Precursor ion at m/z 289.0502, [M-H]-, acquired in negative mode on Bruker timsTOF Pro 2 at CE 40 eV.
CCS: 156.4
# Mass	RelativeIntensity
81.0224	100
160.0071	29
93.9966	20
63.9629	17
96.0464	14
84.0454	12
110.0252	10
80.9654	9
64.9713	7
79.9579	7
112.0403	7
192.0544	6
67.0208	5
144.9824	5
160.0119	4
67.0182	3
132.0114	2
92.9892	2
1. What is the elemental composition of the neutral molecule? C10H14N2O6S
2. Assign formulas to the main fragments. 160.0071 C5H6NO3S-, 93.9966 CH4NO2S-, 81.0224 C4H3NO-
3. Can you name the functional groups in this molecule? carboxylic acid; amide; sulfonamide; furan
4. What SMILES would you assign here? CNS(=O)(=O)c1ccc(C(=O)NCCCC(=O)O)o1
